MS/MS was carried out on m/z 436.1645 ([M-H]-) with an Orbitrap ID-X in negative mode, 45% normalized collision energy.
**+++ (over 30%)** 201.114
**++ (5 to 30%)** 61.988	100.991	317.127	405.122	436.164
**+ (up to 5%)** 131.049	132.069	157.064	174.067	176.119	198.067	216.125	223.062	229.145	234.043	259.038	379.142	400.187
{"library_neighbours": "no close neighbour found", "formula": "C22H24ClN7O", "rdbe": "14", "smiles": "CNC(=O)c1ccccc1Nc1nc(Nc2ccc(N3CCNCC3)cc2)ncc1Cl"}
